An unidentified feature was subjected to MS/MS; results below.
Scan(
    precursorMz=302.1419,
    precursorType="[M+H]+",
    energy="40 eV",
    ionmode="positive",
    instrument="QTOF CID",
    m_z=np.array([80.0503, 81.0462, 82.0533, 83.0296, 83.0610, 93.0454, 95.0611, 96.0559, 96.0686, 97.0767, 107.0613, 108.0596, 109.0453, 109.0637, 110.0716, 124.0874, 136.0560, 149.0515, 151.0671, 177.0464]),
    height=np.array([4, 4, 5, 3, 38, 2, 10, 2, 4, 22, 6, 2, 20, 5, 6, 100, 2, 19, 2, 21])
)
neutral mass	301.1339
precursor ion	C15H17FN5O+
fragments	177.0464 C9H6FN2O+, 149.0515 C8H6FN2+, 124.0874 C6H10N3+, 109.0453 C7H6F+, 83.0610 C4H7N2+
diagnostic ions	109.0453 = fluorobenzyl
formula	C15H16FN5O
rdbe	10
groups	aniline nitrogen; benzene ring; pyrazole; aryl fluoride
smiles	n1cc(NC(C)c2nc(-c3ccc(C)c(F)c3)no2)cn1C
